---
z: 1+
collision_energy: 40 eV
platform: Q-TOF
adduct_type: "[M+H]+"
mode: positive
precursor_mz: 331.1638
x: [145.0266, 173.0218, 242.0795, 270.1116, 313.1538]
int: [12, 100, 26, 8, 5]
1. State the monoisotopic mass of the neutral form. 330.1555
2. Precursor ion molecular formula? C16H22F3N2O2+
3. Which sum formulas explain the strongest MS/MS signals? 242.0795 C12H11F3NO+, 173.0218 C8H4F3O+, 145.0266 C7H4F3+
4. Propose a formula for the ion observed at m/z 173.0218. C8H4F3O+
5. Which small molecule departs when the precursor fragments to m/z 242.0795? C4H11NO
6. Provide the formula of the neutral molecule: C16H21F3N2O2
7. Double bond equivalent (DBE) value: 6
8. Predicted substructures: amide; alcohol; tertiary amine; benzene ring; piperazine; trifluoromethyl
9. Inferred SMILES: CC(C)(O)CN1CCN(C(=O)c2ccccc2C(F)(F)F)CC1
